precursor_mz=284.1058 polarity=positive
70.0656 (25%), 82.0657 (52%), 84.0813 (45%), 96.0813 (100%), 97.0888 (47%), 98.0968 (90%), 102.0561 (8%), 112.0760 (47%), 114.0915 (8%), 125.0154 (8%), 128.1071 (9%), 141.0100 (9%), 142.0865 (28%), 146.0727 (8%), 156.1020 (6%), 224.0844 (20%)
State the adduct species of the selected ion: [M+H]+
Formula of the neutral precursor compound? C14H18ClNO3
Best-matching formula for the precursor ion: C14H19ClNO3+
Interpreted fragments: 112.0760 C6H10NO+, 98.0968 C6H12N+, 97.0888 C6H11N+, 96.0813 C6H10N+, 82.0657 C5H8N+
Diagnostic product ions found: 84.0813 = tetrahydropyridinium (piperidine type)
Please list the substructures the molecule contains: amide, methoxy, benzene ring, piperidine, aryl chloride
Structure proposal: COCC(=O)N1CCC(Oc2ccccc2Cl)CC1
Instrument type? Bruker timsTOF Pro 2
Collision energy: 40 eV
